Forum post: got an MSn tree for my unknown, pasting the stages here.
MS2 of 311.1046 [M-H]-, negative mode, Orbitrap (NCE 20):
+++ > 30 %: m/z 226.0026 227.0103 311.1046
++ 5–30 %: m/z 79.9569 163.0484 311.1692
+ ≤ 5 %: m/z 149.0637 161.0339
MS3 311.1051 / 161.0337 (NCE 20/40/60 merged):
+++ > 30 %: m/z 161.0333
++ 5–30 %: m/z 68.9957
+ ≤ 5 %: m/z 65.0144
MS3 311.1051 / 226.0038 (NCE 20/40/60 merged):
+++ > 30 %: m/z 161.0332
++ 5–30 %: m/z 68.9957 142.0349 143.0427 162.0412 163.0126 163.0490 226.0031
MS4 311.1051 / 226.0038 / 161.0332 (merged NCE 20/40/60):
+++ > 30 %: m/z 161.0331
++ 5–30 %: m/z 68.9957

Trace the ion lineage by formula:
C12H18F3N2O2S-, minus C6H14O2S gives C6H4F3N2-
C12H18F3N2O2S-, minus C6H13 gives C6H5F3N2O2S-, minus HO2S gives C6H4F3N2-
formula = C12H19F3N2O2S
smiles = CC(C)C(C)(C)S(=O)(=O)Cc1cc(C(F)(F)F)nn1C
